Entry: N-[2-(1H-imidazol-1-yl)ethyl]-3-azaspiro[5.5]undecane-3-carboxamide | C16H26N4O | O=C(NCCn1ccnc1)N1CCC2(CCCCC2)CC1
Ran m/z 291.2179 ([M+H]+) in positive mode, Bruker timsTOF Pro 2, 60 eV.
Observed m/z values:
(67.055 | 26) C5H7+;
(79.055 | 19) C6H7+;
(81.071 | 58) C6H9+;
(95.086 | 56) C7H11+;
(99.056 | 55) C4H7N2O+;
(109.102 | 44) C8H13+;
(152.108 | 13) C9H14NO+;
(223.181 | 100) C13H23N2O+
